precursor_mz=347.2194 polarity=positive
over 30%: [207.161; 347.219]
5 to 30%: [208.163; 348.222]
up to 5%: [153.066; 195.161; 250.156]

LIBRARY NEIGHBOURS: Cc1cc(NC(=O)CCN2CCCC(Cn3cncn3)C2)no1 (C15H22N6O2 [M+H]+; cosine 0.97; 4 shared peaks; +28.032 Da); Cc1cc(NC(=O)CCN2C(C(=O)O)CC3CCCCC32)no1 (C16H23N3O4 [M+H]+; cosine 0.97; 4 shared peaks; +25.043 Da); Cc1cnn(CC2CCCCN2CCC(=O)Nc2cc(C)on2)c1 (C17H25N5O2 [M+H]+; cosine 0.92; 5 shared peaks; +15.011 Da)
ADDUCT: [M+H]+
CANDIDATE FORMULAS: C17H26N6O2 (+1.2 ppm), C12H29F3N6S (-1.5 ppm), C12H27ClN10 (+3.6 ppm); 27 CHNOPSFCl formulas within 10 ppm
FORMULA: C17H26N6O2
SMILES: n1(CC2CCCN(CCC(=O)Nc3cc(C)on3)C2)nc(C)nc1C
INSTRUMENT: Bruker timsTOF Pro 2
COLLISION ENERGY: 20 eV
CCS: 180.8
